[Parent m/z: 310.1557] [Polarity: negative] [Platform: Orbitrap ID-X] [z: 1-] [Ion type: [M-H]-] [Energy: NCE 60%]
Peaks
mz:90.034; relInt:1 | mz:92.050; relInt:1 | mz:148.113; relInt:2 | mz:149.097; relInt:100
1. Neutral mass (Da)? 311.1634
2. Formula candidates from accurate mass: C18H21N3O2 (-1.3 ppm), C9H23FN7O2P (-1.6 ppm), C10H23ClFN7O (-2.2 ppm), C11H18FN9O (+3.7 ppm), C12H27Cl2N5 (-4.4 ppm); 13 CHNOPSFCl formulas within 5 ppm
3. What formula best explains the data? C18H21N3O2
4. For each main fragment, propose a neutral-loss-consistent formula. 149.097 C10H13O-
5. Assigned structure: CC(C)(C)c1ccccc1OCC(=O)NN=Cc1ccncc1
